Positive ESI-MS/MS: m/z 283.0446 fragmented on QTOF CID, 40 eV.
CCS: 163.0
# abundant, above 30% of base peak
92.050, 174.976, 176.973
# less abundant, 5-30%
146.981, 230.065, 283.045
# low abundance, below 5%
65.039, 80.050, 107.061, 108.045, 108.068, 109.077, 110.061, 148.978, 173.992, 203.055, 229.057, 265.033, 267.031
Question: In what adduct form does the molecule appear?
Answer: [M+H]+
Question: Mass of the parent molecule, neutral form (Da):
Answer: 282.0371
Question: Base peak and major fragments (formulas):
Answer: 230.065 C13H8F2N2+, 174.976 C7H2ClF2O+, 146.981 C6H2ClF2+, 107.061 C6H7N2+, 92.050 C6H6N+
Question: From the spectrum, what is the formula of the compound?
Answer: C13H9ClF2N2O
Question: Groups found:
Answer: amide; benzene ring; pyridine; aryl fluoride; aryl chloride
Question: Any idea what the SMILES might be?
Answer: O=C(NCc1cccnc1)c1cc(F)c(F)cc1Cl
